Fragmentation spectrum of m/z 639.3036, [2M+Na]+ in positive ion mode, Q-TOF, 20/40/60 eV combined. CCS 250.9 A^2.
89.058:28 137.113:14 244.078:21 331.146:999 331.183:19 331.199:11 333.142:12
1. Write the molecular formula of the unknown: C16H24N2O2S
2. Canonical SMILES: CCc1ccc(CNC(=O)C2(N3CCOCC3)CCC2)s1
3. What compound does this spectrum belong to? N-[(5-ethylthiophen-2-yl)methyl]-1-(morpholin-4-yl)cyclobutane-1-carboxamide
